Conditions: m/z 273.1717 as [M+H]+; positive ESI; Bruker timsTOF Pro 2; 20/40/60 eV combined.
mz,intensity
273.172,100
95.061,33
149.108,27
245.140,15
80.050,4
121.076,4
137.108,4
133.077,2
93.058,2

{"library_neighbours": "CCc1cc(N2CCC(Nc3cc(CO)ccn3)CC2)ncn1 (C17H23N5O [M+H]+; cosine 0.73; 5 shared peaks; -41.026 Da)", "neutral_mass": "272.1637", "candidate_formulas": "C12H21FN4O2 (-1.6 ppm), C15H20N4O (+2.6 ppm), C13H25N2O2P (-3.5 ppm), C8H17FN10 (+8.3 ppm); 11 CHNOPSFCl formulas within 10 ppm", "formula": "C15H20N4O", "precursor_ion": "C15H21N4O+", "fragments": "245.140 C13H17N4O+, 149.108 C9H13N2+, 95.061 C5H7N2+", "smiles": "Cc1cc(C2CCCN(C(=O)C3(C#N)CCC3)C2)n[nH]1"}
